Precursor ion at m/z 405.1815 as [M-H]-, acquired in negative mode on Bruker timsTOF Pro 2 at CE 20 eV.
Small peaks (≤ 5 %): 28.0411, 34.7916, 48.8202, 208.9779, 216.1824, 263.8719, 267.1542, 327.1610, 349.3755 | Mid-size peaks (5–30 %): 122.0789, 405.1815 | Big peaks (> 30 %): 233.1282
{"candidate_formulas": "C17H28F6N2S (+2.6 ppm), C22H25F3N2O2 (+4.8 ppm), C21H36Cl2OS (+5.9 ppm); 113 CHNOPSFCl formulas within 10 ppm", "formula": "C22H25F3N2O2", "precursor_ion": "C22H24F3N2O2-", "smiles": "Cc1ccccc1C(=O)NC(C(=O)NCCc1ccc(C(F)(F)F)cc1)C(C)C", "name": "3-methyl-2-[(2-methylphenyl)formamido]-N-{2-[4-(trifluoromethyl)phenyl]ethyl}butanamide"}
